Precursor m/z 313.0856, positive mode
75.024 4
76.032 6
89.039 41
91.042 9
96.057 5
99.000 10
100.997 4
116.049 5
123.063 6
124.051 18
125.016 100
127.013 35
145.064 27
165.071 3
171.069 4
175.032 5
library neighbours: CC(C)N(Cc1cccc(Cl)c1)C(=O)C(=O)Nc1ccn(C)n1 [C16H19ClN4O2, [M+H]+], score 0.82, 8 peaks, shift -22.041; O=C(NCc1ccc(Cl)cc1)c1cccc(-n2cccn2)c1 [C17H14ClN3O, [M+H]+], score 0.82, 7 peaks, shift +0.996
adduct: [M+H]+
formula: C16H13ClN4O
diagnostic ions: 125.016 = chlorobenzyl
groups: amide; benzene ring; aryl chloride
smiles: c1cc(Cl)ccc1CNC(=O)c1cccc(-n2ccnn2)c1
instrument: Bruker timsTOF Pro 2
collision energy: 60 eV
ccs: 187.8
